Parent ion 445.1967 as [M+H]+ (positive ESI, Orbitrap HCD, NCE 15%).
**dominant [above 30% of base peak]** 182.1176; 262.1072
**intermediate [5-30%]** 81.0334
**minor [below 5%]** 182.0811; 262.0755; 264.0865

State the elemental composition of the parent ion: C23H29N2O7+
Peak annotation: 264.0865 C13H14NO5+, 262.1072 C14H16NO4+, 182.1176 C10H16NO2+, 182.0811 C9H12NO3+, 81.0334 C5H5O+
What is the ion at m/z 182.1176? C10H16NO2+
Determine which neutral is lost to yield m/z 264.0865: C10H15NO2
What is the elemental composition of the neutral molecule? C23H28N2O7
How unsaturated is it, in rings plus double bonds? 11
Write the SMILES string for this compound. COc1cc(NC(=O)C2C3C=CC4(CN(CC5CCCO5)C(=O)C24)O3)cc(OC)c1OC
